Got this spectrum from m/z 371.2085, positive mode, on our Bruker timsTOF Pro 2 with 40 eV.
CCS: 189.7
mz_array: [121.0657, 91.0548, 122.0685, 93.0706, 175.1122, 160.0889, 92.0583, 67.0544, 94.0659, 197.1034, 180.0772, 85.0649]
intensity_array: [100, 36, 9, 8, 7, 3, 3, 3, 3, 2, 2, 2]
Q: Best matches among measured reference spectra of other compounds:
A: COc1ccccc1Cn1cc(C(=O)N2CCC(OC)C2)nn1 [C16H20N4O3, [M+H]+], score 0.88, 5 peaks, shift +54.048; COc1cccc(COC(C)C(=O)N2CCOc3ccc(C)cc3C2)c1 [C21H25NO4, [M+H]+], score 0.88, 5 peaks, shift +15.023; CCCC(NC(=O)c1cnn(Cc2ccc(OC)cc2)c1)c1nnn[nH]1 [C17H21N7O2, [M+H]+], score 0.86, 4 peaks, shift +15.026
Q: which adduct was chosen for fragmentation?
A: [M+H]+
Q: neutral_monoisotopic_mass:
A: 370.2005
Q: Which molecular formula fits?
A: C20H26N4O3
Q: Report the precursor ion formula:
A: C20H27N4O3+
Q: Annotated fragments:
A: 175.1122 C12H15O+; 121.0657 C8H9O+; 93.0706 C7H9+; 91.0548 C7H7+
Q: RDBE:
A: 10
Q: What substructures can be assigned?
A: amide, methoxy, benzene ring
Q: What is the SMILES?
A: COc1ccccc1C1(CNC(=O)c2cn(CC3(C)COC3)nn2)CCC1
Q: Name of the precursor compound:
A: N-{[1-(2-methoxyphenyl)cyclobutyl]methyl}-1-[(3-methyloxetan-3-yl)methyl]-1H-1,2,3-triazole-4-carboxamide
